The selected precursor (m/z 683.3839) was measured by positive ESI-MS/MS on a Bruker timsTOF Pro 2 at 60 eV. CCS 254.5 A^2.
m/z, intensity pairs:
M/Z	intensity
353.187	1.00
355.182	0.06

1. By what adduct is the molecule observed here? [2M+Na]+
2. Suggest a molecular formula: C16H30N2O3S
3. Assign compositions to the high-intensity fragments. 353.187 C16H30N2NaO3S+
